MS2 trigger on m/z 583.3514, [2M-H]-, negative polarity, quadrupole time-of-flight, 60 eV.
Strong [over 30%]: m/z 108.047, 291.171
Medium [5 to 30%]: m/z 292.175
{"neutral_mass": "292.1787", "formula": "C16H24N2O3", "name": "N-{[(2S,3R)-2-tert-butyloxolan-3-yl]methyl}-4-methyl-6-oxo-1,6-dihydropyridine-3-carboxamide", "smiles": "N(CC1CCOC1C(C)(C)C)C(=O)c1c[nH]c(=O)cc1C"}
